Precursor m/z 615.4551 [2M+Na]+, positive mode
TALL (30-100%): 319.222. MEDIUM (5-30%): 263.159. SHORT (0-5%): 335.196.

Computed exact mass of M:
296.2325
Proposed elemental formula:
C14H28N6O
Structure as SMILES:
CN(C)CC1(O)CCCN(Cc2nnnn2C(C)(C)C)C1
Instrument:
Bruker timsTOF Pro 2
Collision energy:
40 eV
Collision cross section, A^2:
241.1
